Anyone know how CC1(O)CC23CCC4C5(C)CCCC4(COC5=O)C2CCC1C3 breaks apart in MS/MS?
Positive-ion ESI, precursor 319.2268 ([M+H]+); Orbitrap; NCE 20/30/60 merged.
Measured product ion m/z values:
105.0694 39 C8H9+
131.0851 57 C10H11+
227.1791 52 C17H23+
255.2104 49 C19H27+
301.2161 100 C20H29O2+
